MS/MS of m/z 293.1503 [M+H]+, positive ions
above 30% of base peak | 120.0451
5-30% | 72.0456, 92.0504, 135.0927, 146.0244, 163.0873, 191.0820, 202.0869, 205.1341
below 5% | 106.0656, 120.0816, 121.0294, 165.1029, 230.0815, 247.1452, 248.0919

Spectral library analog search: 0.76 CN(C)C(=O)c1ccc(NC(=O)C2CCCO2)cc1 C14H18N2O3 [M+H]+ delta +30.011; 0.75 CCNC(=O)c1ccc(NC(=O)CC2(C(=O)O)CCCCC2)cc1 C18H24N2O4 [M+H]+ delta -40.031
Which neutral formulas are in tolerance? C16H16N6 (-2.1 ppm), C15H20N2O4 (+2.5 ppm), C10H20F4N2O3 (+6.9 ppm), C14H23F2O2P (+9.1 ppm); 24 CHNOPSFCl formulas within 10 ppm
From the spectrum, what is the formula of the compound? C15H20N2O4
Precursor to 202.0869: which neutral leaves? C3H9NO2
Groups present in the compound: carboxylic acid, amide, benzene ring
Structure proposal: CN(C)C(=O)c1ccc(NC(=O)CC(C)(C)C(=O)O)cc1
Title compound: 3-{[4-(dimethylcarbamoyl)phenyl]carbamoyl}-2,2-dimethylpropanoic acid
Instrument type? Bruker timsTOF Pro 2
Collision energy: 40 eV
CCS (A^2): 175.1
